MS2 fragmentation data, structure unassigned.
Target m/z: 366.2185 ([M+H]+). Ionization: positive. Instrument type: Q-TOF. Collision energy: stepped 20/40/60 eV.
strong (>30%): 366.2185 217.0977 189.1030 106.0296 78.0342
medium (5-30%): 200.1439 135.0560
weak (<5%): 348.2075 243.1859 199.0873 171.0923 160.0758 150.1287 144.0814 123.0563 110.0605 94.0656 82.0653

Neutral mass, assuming [M+H]+: 366.2185 - 1.0073 = 365.2112 Da.
Formula: C22H27N3O2, +2.5 ppm, RDBE 11 (one of 34 candidates at 10 ppm).
Main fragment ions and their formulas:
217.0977 C12H13N2O2+, loss of C10H15N
189.1030 C11H13N2O+, loss of C11H15NO
135.0560 C7H7N2O+, loss of C15H21NO
106.0296 C6H4NO+, loss of C16H24N2O
78.0342 C5H4N+, loss of C17H24N2O2
Fragment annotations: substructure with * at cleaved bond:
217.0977 *C(=O)C1CCN(C(=O)c2ccccn2)CC1
189.1030 *C1CCN(C(=O)c2ccccn2)CC1
106.0296 *C(=O)c1ccccn1
78.0342 *c1ccccn1
With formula C22H27N3O2, the structure that explains the spectrum is CC(C)(C)c1ccc(NC(=O)C2CCN(C(=O)c3ccccn3)CC2)cc1.
